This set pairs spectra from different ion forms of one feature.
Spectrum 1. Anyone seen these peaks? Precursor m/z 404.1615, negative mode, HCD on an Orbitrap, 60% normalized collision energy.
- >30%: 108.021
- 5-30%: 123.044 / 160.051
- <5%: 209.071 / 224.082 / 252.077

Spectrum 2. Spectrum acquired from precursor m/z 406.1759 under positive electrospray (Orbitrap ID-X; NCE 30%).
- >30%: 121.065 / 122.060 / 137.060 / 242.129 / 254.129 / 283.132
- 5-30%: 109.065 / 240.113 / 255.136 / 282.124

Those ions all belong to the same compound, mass 405.1688 from 404.1615 as [M-H]-, 405.1686 from 406.1759 as [M+H]+.
FORMULA: C23H23N3O4
SMILES: COc1ccc(OCC(=O)Nc2c(C#N)c(C)c(C)n2-c2ccc(OC)cc2)cc1
